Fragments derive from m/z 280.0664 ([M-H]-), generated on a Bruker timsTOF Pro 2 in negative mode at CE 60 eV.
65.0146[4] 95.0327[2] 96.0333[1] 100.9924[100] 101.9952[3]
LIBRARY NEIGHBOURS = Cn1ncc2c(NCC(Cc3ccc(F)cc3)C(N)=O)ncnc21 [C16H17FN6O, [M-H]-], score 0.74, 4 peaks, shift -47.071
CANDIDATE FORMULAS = C10H16FNO5S (+1.3 ppm), C13H13ClFN3O (+2.0 ppm), C14H8FN5O (+8.5 ppm); 33 CHNOPSFCl formulas within 10 ppm
FORMULA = C13H13ClFN3O
SMILES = CC(NC(=O)Cn1cc(Cl)cn1)c1ccc(F)cc1
